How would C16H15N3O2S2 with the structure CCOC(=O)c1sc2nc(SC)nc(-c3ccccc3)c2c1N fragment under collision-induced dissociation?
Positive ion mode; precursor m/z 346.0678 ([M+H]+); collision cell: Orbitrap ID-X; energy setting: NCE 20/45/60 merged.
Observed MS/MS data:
[346.067, 100](C16H16N3O2S2+) [300.026, 76](C14H10N3OS2+) [257.008, 15] [272.031, 14](C13H10N3S2+) [224.028, 13](C12H6N3S+) [197.017, 10] [245.020, 10] [318.036, 9](C14H12N3O2S2+) [172.021, 7] [274.047, 7](C13H12N3S2+) [165.045, 7].
